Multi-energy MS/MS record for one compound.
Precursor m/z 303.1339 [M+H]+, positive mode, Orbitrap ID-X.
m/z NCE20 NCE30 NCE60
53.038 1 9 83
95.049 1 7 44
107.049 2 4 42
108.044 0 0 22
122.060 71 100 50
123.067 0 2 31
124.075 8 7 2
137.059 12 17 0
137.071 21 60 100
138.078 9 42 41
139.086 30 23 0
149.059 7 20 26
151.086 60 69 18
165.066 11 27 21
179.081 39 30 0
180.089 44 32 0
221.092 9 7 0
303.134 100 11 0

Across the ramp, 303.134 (C16H19N2O4+) is the base peak at the low end and 137.071 (C7H9N2O+) at the high end.
1. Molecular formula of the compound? C16H18N2O4
2. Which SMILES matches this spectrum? COc1ccc(OCC(=O)NN=C(C)c2ccc(C)o2)cc1
